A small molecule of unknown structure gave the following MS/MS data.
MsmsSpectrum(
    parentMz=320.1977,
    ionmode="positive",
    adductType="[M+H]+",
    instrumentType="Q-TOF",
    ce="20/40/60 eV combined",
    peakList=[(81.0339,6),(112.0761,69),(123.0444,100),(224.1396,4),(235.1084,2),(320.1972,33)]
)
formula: C17H25N3O3
smiles: Cc1cc(C(=O)N2CCN(C(=O)N3CCCCC3)CC2)c(C)o1
